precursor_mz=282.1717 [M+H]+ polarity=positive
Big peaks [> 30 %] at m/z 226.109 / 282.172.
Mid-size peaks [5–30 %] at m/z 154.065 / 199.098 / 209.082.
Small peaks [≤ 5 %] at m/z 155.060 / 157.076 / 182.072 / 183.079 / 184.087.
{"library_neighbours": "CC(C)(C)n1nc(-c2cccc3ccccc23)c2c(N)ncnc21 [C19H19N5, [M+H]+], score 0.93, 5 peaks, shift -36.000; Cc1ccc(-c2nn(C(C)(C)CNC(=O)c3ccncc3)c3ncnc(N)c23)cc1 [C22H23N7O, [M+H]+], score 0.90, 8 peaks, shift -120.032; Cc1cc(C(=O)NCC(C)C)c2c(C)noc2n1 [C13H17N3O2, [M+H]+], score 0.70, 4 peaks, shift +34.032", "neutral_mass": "281.1640", "candidate_formulas": "C16H19N5 (+1.3 ppm), C12H24FNO5 (+2.0 ppm), C8H23N7O2S (+3.7 ppm); 5 CHNOPSFCl formulas within 5 ppm", "formula": "C16H19N5", "precursor_ion": "C16H20N5+", "smiles": "Cc1ccc(-c2nn(C(C)(C)C)c3ncnc(N)c23)cc1", "instrument": "Orbitrap ID-X", "collision_energy": "merged NCE 20/30/60"}
